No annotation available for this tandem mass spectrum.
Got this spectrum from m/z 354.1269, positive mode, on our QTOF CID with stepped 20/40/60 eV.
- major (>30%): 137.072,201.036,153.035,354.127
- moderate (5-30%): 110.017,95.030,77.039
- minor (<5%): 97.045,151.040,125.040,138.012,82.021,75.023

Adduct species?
[M+H]+
Which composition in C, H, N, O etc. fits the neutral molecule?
C16H17F2N3O4
Proposed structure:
COc1ccc(C(=O)NCc2cc3n(n2)CCCO3)c(OC(F)F)c1
